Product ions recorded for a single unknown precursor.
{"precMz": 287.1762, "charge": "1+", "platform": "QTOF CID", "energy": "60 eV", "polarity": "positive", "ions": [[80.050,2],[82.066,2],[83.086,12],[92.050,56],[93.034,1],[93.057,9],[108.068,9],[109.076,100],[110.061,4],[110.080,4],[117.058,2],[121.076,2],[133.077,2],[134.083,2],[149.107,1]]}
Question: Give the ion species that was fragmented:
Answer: [M+H]+
Question: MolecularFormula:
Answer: C17H22N2O2
Question: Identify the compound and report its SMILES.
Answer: O=C(Nc1cccc(NC(=O)C2CC2)c1)C1CCCCC1
